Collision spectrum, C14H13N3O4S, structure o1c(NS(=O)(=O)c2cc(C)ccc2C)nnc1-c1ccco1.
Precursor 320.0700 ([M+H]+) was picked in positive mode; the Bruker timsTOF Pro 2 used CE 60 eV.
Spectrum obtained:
77.039	100
79.054	72
105.070	67
103.055	51
Ion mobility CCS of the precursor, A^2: 171.0
